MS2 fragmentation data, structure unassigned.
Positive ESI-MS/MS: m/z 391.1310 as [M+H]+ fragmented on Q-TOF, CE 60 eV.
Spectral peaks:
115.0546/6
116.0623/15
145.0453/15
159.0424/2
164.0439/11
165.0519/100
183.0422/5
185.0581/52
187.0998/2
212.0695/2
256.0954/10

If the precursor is [M+H]+, then M = 391.1310 - 1.0073 = 390.1237 Da.
Considering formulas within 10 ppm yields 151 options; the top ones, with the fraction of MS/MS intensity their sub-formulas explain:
C20H15FN6O2 -0.8 ppm, 100%
C15H16ClFN10 +1.4 ppm, 100%
C17H21F3N2O3S +3.1 ppm, 99%
The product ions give C17H21F3N2O3S and C20H15FN6O2 the same support; formula: C17H21F3N2O3S (+3.1 ppm, RDBE 7).
Fragment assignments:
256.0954 C13H13F3NO+, loss of C4H9NO2S
185.0581 C10H8F3+, loss of C7H14N2O3S
183.0422 C10H6F3+, loss of C7H16N2O3S
145.0453 C10H6F+, loss of C7H16F2N2O3S
116.0623 C9H8+, loss of C8H14F3N2O3S
115.0546 C9H7+, loss of C8H15F3N2O3S
Here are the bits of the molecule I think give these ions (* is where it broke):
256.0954 *CCNC(=O)C1(c2ccc(C(F)(F)F)cc2)CC1
185.0581 *C1(c2ccc(C(F)(F)F)cc2)CC1
183.0422 *C1(c2ccc(C(F)(F)F)cc2)CC1
116.0623 *c1ccc(C2(*)CC2)cc1
The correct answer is N-[2-(1,1-dioxo-1lambda6-thiomorpholin-4-yl)ethyl]-1-[4-(trifluoromethyl)phenyl]cyclopropane-1-carboxamide, C17H21F3N2O3S, SMILES O=C(NCCN1CCS(=O)(=O)CC1)C1(c2ccc(C(F)(F)F)cc2)CC1.
